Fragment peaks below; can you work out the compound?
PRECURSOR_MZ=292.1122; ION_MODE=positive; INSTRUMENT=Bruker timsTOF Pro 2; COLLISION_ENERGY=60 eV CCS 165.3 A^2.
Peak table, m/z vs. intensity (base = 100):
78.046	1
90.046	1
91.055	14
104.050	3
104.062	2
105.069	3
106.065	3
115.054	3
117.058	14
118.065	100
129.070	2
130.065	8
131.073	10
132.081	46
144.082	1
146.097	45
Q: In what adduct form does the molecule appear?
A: [M+H]+
Q: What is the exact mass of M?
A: 291.1041
Q: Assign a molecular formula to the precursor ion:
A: C14H18N3O2S+
Q: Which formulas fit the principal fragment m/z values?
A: 146.097 C10H12N+, 132.081 C9H10N+, 118.065 C8H8N+
Q: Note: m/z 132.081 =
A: C9H10N+
Q: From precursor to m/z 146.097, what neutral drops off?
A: C4H6N2O2S
Q: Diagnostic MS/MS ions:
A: 91.055 = benzyl/tropylium
Q: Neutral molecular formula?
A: C14H17N3O2S
Q: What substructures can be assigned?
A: aniline nitrogen; sulfonamide; benzene ring; imidazole
Q: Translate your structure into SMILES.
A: Cn1cnc(S(=O)(=O)N2CCCCc3ccccc32)c1
